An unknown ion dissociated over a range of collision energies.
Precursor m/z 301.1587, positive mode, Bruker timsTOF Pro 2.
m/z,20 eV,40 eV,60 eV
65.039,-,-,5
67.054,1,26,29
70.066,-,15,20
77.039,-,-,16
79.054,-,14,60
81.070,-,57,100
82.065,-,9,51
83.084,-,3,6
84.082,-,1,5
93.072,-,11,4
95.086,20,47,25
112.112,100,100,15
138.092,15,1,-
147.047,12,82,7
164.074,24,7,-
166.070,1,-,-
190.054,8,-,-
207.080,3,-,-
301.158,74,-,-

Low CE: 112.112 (C7H14N+) most intense. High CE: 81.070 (C6H9+) most intense.
So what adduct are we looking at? [M+H]+. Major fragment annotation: 164.074 C6H14NO2S+, 147.047 C6H11O2S+, 138.092 C8H12NO+, 112.112 C7H14N+, 95.086 C7H11+, 82.065 C5H8N+, 81.070 C6H9+, 79.054 C6H7+. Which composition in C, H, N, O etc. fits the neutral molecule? C14H24N2O3S. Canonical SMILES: O=C(NCC1CCS(=O)(=O)CC1)NCC1(C2CC2)CC1.
